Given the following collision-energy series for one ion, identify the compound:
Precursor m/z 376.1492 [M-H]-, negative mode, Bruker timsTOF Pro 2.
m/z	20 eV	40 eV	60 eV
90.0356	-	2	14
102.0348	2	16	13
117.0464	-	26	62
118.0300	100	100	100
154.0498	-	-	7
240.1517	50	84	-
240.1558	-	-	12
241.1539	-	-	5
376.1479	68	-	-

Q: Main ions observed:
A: 118.0300 C7H4NO-; 102.0348 C7H4N-; 90.0356 C6H4N-
Q: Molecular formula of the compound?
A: C22H23N3OS
Q: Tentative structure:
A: N#Cc1ccccc1Sc1ccccc1C(=O)NC1CCN2CCCCC12
